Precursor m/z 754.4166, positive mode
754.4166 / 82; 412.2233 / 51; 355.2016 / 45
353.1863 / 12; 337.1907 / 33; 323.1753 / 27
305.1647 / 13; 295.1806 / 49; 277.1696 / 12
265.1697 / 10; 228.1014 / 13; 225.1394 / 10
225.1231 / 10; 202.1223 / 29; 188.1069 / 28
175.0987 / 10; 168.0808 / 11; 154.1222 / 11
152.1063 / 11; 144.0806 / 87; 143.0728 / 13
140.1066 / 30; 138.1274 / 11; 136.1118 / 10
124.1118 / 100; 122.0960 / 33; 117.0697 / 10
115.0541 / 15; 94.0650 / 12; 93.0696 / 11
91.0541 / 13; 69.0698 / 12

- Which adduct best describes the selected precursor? [M+H]+
- neutral_monoisotopic_mass: 753.4101
- Neutral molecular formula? C43H55N5O7
- Determine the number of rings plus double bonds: 19
- How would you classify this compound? Vinca alkaloids
- Metabolite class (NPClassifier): Alkaloids / Tryptophan alkaloids
- Any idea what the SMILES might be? CCC1(O)CC2CN(CCc3c([nH]c4ccccc34)C(C(=O)OC)(c3cc4c(cc3OC)N(C)C3C(O)(C(N)=O)C(O)C5(CC)C=CCN6CCC43C65)C2)C1
- Compound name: Desacetylvinblastine amide
- MS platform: Orbitrap ID-X, MSn scans merged into one pseudo-MS2
- CE: NCE 20/40/45/60 merged
